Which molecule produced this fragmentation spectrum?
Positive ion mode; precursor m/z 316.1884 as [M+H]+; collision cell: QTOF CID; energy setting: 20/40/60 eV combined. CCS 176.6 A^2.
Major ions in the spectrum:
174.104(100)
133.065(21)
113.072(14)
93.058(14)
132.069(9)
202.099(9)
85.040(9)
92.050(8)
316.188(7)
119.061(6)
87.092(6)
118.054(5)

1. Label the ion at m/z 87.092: C4H11N2+
2. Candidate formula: C15H21N7O
3. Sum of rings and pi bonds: 9
4. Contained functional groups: amide; primary amine; aniline nitrogen; benzene ring; pyrrolidine
5. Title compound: 1-[(3S)-3-aminopyrrolidin-1-yl]-2-[(1-phenyl-1H-1,2,3,4-tetrazol-5-yl)amino]butan-1-one
6. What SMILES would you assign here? CCC(Nc1nnnn1-c1ccccc1)C(=O)N1CCC(N)C1
